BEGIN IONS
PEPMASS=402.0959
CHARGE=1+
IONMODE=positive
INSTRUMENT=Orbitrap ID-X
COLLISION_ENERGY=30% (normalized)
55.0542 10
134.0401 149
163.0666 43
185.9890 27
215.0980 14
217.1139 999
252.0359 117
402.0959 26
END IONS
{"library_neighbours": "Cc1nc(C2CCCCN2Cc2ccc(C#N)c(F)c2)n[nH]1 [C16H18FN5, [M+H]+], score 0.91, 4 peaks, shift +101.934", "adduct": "[M+H]+", "formula": "C19H17ClFN5S", "smiles": "N#Cc1cc(CN2CCC(Nc3ncnc4sc(Cl)cc34)CC2)ccc1F"}
